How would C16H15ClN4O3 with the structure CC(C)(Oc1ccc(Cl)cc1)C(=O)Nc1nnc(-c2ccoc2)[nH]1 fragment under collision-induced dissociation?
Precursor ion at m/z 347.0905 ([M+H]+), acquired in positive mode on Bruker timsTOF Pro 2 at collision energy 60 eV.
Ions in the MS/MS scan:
x=191.0937 I=1000
x=150.0546 I=795
x=151.0621 I=673 annotation=C6H7N4O+
x=94.0298 I=435
x=123.0670 I=360 annotation=C5H7N4+
x=163.0984 I=310 annotation=C8H11N4+
x=161.0466 I=291 annotation=C7H5N4O+
x=109.0400 I=205
x=82.0528 I=165
x=81.0449 I=150
x=201.0777 I=128 annotation=C10H9N4O+
x=122.0629 I=127
x=134.0359 I=112
x=163.0619 I=111
x=106.0292 I=107
x=110.0479 I=90
x=135.0670 I=83 annotation=C6H7N4+
x=93.0213 I=81
x=108.0324 I=53
x=98.0715 I=53
